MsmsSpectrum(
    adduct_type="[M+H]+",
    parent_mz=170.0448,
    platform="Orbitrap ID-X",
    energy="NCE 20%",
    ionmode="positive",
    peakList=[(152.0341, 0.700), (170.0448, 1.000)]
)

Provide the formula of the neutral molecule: C7H7NO4
Calculated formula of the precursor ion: C7H8NO4+
What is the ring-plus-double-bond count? 5
Annotation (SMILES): COc1cc[nH]c(=O)c1C(=O)O
